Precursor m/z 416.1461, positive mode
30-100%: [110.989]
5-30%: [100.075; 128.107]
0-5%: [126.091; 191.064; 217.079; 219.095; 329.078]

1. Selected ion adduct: [M+H]+
2. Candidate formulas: C21H25N3O2S2 (0.0 ppm), C16H28F2NO5PS (-1.4 ppm), C14H22N7O6P (+4.6 ppm); 78 CHNOPSFCl formulas within 5 ppm
3. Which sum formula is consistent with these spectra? C21H25N3O2S2
4. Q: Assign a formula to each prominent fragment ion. 128.107 C7H14NO+, 110.989 C5H3OS+, 100.075 C5H10NO+
5. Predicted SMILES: C1CN(CCCN(C(=O)c2cccs2)c2nc3ccc(CC)cc3s2)CCO1
6. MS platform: Orbitrap ID-X
7. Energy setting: 60% (normalized)
